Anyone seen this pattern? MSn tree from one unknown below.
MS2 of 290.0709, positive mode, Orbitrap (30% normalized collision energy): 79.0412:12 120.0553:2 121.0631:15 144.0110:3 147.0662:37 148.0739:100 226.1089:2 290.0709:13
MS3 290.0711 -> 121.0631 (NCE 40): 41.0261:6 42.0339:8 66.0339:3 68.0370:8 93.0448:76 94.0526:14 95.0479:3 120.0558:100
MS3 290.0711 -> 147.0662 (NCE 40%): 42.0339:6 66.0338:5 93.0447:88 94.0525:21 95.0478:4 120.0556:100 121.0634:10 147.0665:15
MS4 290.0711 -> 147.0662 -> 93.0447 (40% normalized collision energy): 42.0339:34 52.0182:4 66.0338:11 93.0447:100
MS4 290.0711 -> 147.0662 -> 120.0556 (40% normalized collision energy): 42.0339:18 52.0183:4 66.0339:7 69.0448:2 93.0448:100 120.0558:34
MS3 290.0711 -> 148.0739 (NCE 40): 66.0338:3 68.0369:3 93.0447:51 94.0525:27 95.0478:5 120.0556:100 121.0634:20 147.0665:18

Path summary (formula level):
C12H12N5O2S+ -(C5H5NO2S)-> C7H7N4+ -(C2H2N2)-> C5H5N2+
C12H12N5O2S+ -(C5H5NO2S)-> C7H7N4+ -(CHN)-> C6H6N3+
C12H12N5O2S+ -(C5H4NO2S)-> C7H8N4+
adduct	[M+H]+
formula	C12H11N5O2S
smiles	Cc1cnn2cc(NS(=O)(=O)c3cccnc3)cnc12
